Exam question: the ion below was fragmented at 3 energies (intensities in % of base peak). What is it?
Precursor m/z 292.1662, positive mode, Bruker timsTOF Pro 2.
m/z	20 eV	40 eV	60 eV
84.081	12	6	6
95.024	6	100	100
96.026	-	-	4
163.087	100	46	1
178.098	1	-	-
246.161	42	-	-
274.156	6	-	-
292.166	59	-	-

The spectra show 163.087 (C9H11N2O+) as the strongest signal at low energy, with 95.024 (C4H3N2O+) taking its place at high energy.
adduct: [M+H]+
formula: C15H21N3O3
smiles: O=C(O)C1CCCCN1C(=O)c1ccn(C2CCCC2)n1
